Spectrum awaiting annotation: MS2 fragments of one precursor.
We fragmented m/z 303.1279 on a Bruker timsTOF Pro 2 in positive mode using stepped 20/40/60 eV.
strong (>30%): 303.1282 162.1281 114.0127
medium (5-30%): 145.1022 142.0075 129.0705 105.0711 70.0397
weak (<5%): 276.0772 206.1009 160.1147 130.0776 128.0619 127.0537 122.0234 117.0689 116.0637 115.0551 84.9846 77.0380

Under [M+H]+, neutral M equals 303.1279 - 1.0073 = 302.1206 Da.
40 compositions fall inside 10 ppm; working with C15H18N4OS (+1.6 ppm; RDBE 9).
Sub-formulas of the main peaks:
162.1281 C11H16N+, loss of C4H3N3OS
145.1022 C11H13+, loss of C4H6N4OS
142.0075 C4H4N3OS+, loss of C11H15N
114.0127 C3H4N3S+, loss of C12H15NO
70.0397 C2H4N3+, loss of C13H15NOS
Record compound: 1-[3-(2-methylphenyl)pyrrolidin-1-yl]-2-(4H-1,2,4-triazol-3-ylsulfanyl)ethan-1-one [C15H18N4OS] Cc1ccccc1C1CCN(C(=O)CSc2nnc[nH]2)C1
